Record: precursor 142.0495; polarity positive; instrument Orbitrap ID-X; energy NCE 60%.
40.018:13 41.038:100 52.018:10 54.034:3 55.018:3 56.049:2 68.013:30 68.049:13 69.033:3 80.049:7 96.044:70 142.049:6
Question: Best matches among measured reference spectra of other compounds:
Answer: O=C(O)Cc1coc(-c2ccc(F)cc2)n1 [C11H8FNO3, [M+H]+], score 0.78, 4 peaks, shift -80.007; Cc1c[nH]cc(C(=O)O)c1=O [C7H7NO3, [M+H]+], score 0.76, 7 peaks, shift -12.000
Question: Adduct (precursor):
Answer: [M+H]+
Question: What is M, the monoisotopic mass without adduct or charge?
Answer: 141.0426
Question: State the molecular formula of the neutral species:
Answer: C6H7NO3
Question: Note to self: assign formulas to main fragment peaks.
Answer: 96.044 C5H6NO+, 68.049 C4H6N+, 68.013 C3H2NO+, 52.018 C3H2N+, 40.018 C2H2N+
Question: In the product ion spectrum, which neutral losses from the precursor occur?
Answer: CH2O2 (formic acid (or H2O + CO)) to 96.044
Question: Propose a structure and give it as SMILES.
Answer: CCc1nc(C(=O)O)co1
